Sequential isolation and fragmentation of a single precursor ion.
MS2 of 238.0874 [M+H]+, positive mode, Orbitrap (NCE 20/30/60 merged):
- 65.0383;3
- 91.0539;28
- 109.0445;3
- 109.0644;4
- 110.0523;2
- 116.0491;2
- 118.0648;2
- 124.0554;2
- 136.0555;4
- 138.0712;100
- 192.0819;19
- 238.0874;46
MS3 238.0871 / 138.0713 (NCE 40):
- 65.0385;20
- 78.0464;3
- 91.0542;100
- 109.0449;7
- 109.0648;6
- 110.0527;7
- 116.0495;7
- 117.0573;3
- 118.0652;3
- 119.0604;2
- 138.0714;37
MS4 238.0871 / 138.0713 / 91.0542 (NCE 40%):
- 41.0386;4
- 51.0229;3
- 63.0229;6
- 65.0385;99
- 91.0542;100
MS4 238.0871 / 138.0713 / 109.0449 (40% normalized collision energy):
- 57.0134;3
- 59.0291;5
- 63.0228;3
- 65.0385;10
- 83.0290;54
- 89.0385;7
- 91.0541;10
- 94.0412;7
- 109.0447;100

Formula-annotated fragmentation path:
C12H13FNO3+, minus C4H4O3 gives C8H9FN+, minus CH2FN gives C7H7+
C12H13FNO3+, minus C4H4O3 gives C8H9FN+, minus CH3N gives C7H6F+
1. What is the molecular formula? C12H12FNO3
2. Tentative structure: Cc1ccc(N2CC(C(=O)O)CC2=O)c(F)c1
